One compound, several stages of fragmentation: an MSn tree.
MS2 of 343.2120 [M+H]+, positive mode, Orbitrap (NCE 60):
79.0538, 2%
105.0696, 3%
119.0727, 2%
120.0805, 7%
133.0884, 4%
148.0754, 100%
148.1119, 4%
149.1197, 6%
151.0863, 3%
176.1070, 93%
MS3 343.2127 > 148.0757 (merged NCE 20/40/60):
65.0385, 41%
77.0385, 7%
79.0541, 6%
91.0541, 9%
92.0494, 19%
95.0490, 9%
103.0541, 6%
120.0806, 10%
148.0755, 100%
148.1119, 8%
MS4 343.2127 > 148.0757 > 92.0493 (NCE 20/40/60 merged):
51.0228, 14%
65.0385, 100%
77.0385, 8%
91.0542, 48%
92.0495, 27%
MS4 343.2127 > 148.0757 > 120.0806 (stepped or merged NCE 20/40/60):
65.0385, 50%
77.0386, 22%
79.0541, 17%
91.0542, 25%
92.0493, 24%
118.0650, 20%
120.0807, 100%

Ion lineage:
C19H27N4O2+ -(C10H17N3O)-> C9H10NO+ -(C3H4O)-> C6H6N+
C19H27N4O2+ -(C10H17N3O)-> C9H10NO+ -(CO)-> C8H10N+
Question: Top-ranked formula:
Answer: C19H26N4O2
Question: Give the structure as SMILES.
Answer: CCN(CC)c1ccc(C(=O)N2CCC(c3cc(N)on3)CC2)cc1
Question: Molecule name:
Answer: 3-{1-[4-(DIETHYLAMINO)BENZOYL]PIPERIDIN-4-YL}-1,2-OXAZOL-5-AMINE
